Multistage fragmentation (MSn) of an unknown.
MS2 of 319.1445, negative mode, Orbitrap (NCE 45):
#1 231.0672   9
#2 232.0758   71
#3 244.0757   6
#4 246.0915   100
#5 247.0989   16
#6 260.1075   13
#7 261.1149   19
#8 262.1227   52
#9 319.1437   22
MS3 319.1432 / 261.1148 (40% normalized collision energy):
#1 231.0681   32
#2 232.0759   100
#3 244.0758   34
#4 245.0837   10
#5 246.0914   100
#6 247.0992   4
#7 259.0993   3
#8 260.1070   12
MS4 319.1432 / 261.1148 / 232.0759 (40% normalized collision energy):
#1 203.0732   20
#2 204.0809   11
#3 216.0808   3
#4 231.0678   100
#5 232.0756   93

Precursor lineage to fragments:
C20H19N2O2-, minus C2H4NO gives C18H15NO-, minus C2H5 gives C16H10NO-
Which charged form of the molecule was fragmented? [M-H]-
State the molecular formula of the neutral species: C20H20N2O2
Elucidated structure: COc1cccc(-c2[nH]c3ccccc3c2C2CCC(=O)N2C)c1
